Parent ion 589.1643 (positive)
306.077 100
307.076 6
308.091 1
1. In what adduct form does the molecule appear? [2M+Na]+
2. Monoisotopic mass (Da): 283.0878
3. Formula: C13H17NO4S
4. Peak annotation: 306.077 C13H17NNaO4S+
5. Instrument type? Bruker timsTOF Pro 2
6. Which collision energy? 20/40/60 eV combined
7. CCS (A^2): 248.0
